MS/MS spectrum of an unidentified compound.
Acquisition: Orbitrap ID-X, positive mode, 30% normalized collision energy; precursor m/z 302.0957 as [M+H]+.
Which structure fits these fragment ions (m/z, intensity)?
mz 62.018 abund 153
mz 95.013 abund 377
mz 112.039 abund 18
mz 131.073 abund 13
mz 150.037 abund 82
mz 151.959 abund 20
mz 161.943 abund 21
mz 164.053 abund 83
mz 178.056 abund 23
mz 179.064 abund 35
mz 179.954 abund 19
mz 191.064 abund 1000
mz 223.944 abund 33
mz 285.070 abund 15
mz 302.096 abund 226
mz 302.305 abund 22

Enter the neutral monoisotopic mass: 301.0885
State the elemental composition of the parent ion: C15H16N3O2S+
Give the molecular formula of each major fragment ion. 191.064 C10H11N2S+, 179.064 C9H11N2S+, 95.013 C5H3O2+
Assign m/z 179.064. C9H11N2S+
Precursor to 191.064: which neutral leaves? C5H5NO2
What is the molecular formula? C15H15N3O2S
Compute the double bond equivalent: 10
Substructures: amide; furan; thiophene; pyrazole
Tentative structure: Cn1cc(-c2ccc(CCNC(=O)c3ccoc3)s2)cn1
Putative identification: N-{2-[5-(1-methyl-1H-pyrazol-4-yl)thiophen-2-yl]ethyl}furan-3-carboxamide
